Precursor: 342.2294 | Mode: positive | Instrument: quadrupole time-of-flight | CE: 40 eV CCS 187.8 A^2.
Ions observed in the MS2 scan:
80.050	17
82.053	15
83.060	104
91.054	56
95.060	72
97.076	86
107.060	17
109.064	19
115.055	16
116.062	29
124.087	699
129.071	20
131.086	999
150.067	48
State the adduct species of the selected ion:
[M+H]+
What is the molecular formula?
C19H27N5O
Which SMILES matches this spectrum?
CN(C)C(CNC(=O)NCc1ccc2c(c1)CCC2)c1cnn(C)c1
